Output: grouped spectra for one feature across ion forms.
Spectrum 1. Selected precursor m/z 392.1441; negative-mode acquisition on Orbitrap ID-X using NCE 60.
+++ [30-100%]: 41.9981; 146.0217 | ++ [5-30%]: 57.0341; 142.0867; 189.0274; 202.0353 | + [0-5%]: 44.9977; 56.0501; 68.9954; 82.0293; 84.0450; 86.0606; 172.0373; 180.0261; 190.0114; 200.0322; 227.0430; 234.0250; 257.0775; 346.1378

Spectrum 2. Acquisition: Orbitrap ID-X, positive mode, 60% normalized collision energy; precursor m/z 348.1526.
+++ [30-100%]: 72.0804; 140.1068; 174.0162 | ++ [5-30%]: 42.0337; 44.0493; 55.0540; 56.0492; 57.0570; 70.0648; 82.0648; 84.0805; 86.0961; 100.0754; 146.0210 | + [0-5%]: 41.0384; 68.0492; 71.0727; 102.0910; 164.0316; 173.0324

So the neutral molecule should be 347.1459 from 392.1441 as [M+HCOO]-, 347.1453 from 348.1526 as [M+H]+.
Which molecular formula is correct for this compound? C15H20F3N3O3. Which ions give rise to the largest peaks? from the [M+HCOO]- precursor, 142.0867 C7H12NO2-, 57.0341 C3H5O-, 41.9981 CNO-. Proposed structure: CC1COCC(CO)(CNC(=O)c2ccnc(C(F)(F)F)c2)N1C.
